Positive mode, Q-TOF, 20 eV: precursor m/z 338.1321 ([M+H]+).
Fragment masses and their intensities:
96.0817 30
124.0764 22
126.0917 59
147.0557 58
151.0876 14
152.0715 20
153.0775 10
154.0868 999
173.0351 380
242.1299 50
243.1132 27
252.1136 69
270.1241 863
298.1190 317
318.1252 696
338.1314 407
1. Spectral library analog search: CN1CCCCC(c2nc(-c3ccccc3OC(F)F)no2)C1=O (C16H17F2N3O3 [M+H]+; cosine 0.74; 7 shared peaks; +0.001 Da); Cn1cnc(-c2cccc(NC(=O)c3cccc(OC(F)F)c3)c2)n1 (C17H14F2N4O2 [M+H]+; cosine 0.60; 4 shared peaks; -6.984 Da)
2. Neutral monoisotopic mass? 337.1238
3. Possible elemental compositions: C9H23ClF2N5O2P (+0.7 ppm), C16H17F2N3O3 (+3.0 ppm), C16H20FN3O2S (-3.6 ppm), C10H22ClF2N3O5 (+9.5 ppm); 58 CHNOPSFCl formulas within 10 ppm
4. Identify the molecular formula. C16H17F2N3O3
5. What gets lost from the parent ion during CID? FH (hydrogen fluoride) to 318.1252
6. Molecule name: 3-({3-[2-(difluoromethoxy)phenyl]-1,2,4-oxadiazol-5-yl}methyl)azepan-2-one
7. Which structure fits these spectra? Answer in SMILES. O=C1NCCCCC1Cc1nc(-c2ccccc2OC(F)F)no1
